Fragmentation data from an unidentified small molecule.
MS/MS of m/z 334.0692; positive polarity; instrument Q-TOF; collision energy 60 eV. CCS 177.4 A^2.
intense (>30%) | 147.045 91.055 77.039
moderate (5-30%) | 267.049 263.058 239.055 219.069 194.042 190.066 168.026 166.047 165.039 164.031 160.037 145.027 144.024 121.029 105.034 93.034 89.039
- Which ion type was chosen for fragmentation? [M+H]+
- Ion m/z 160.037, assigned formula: C7H5F3N+
- Neutral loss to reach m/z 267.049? CH4FO2
- Neutral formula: C17H10F3NO3
- Structure, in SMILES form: O=C(Nc1cccc(C(F)(F)F)c1)c1cc(=O)c2ccccc2o1
